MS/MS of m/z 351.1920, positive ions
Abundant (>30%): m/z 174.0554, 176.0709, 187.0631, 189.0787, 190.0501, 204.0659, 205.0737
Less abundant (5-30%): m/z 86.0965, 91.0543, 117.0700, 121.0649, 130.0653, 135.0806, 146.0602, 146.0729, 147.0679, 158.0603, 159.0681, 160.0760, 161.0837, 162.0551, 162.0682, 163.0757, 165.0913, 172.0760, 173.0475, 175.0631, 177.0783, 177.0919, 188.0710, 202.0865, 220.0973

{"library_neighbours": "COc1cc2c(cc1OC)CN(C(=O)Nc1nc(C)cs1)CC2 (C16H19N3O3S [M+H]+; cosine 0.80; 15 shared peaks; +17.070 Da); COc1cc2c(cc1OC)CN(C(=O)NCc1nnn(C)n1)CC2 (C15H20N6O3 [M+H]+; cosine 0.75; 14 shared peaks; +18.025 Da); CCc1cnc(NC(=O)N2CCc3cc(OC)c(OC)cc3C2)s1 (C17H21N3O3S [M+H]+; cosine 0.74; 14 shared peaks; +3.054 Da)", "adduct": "[M+H]+", "formula": "C18H26N2O5", "fragments": "205.0737 C11H11NO3+; 204.0659 C11H10NO3+; 190.0501 C10H8NO3+; 189.0787 C11H11NO2+; 187.0631 C11H9NO2+; 176.0709 C10H10NO2+; 174.0554 C10H8NO2+; 146.0602 C9H8NO+", "class": "Organic acids and derivatives / Carboxylic acids and derivatives", "groups": "carboxylic acid; methoxy; urea; benzene ring", "smiles": "COc1cc2c(cc1OC)CN(C(=O)NC(CC(C)C)C(=O)O)CC2", "instrument": "Orbitrap ID-X", "collision_energy": "NCE 60%"}
